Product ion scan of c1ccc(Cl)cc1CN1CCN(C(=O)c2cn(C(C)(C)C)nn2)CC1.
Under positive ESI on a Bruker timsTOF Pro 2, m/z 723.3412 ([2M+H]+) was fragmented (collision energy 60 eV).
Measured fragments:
n	m/z	intensity %
1	209.085	100
2	306.113	80
3	125.016	12
4	250.111	8
5	84.069	6
6	154.043	4
7	261.078	4
8	278.105	4
9	192.056	4
10	139.063	4
11	83.062	3
12	180.056	3
13	195.067	3
14	193.133	3
15	137.070	2
Collision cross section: 285.5
